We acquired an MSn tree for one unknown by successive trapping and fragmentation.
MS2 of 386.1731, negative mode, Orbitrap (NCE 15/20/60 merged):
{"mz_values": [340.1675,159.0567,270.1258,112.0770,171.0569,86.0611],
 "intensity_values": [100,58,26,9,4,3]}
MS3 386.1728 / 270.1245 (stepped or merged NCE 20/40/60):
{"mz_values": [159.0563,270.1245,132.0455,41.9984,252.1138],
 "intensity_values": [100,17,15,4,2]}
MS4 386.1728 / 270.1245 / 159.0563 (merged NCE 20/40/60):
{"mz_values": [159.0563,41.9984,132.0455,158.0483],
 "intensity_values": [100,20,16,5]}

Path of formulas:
C20H24N3O5-, minus C5H8O3 gives C15H16N3O2-, minus C6H9NO gives C9H7N2O-
1. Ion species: [M+HCOO]-
2. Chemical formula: C19H23N3O3
3. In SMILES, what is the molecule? c1(NC(=O)C2CCCN(C(=O)CCC)C2)cccc2c(=O)[nH]ccc12
